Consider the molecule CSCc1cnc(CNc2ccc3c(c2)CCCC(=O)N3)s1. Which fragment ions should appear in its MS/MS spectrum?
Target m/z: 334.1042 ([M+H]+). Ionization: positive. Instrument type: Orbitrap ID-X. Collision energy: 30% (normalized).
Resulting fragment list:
strong: 158.009 [C6H8NS2+] 176.094 [C10H12N2O+] 228.113
medium: 112.021 [C5H6NS+] 115.975 130.998 132.080 [C9H10N+] 146.009 [C5H8NS2+] 147.091 [C9H11N2+] 175.086 [C10H11N2O+] 177.102 [C10H13N2O+] 189.102 [C11H13N2O+]
